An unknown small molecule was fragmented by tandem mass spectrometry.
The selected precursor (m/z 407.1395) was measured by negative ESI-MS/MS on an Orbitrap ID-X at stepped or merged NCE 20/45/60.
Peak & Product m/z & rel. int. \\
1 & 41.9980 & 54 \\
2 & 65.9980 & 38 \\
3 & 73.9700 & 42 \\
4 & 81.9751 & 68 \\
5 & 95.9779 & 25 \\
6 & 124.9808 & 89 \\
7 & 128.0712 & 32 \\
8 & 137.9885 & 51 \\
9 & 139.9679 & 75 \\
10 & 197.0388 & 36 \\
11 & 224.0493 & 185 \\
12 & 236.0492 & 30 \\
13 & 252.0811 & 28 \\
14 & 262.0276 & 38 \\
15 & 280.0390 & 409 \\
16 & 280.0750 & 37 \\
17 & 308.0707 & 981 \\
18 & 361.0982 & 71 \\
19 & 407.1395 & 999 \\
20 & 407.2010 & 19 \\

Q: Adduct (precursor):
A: [M-H]-
Q: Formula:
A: C18H24N4O5S
Q: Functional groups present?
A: ester; amide; piperidine; pyrimidine
Q: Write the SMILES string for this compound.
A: CCCCn1c(=O)[nH]c2c(C(=O)N3CCC(C(=O)OCC)CC3)snc2c1=O
